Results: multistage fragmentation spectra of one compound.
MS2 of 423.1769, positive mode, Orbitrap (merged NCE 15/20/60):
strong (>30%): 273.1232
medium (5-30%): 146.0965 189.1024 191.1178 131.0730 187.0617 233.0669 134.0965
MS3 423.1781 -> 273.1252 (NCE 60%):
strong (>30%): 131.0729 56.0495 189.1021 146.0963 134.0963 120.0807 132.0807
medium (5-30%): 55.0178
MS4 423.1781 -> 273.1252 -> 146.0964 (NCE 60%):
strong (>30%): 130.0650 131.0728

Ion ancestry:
C21H23N6O4+ -(C6H6N4O)-> C15H17N2O3+ -(C5H5NO3)-> C10H12N+
Question: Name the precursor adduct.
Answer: [M+H]+
Question: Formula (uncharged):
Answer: C21H22N6O4
Question: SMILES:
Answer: Cc1ccc(N2CCN(C(=O)CCC(=O)Nc3ccc4[nH]c(=O)[nH]c4n3)CC2=O)cc1
